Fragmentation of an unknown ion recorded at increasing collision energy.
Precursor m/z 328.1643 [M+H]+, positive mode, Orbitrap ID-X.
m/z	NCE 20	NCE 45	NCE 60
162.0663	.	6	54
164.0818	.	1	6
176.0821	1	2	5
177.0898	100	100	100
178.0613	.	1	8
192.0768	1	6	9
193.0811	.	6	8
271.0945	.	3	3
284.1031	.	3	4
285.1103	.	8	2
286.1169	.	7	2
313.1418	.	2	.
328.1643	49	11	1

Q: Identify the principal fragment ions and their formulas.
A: 177.0898 C9H11N3O+; 162.0663 C8H8N3O+
Q: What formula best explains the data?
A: C18H21N3O3
Q: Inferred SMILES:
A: CCCOc1cccc(Oc2cc3c(cc2N)n(C)c(=O)n3C)c1
